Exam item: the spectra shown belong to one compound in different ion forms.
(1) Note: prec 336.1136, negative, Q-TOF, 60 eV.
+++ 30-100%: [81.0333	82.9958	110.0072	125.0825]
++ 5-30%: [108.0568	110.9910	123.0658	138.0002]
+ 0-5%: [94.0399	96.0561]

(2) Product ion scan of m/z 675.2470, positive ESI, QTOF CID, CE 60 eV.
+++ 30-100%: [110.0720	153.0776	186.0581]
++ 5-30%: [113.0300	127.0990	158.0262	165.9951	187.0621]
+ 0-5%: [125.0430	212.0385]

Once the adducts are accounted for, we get 337.1209 from 336.1136 as [M-H]-, 337.1199 from 675.2470 as [2M+H]+.
Question: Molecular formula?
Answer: C14H19N5O3S
Question: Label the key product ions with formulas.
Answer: from the [2M+H]+ precursor, 165.9951 C7H4NO2S+; 158.0262 C6H8NO2S+; 153.0776 C6H9N4O+; 127.0990 C5H11N4+; 110.0720 C5H8N3+
Question: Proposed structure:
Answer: CCOC(=O)c1sc(NC(=O)NCCCc2nc[nH]n2)cc1C
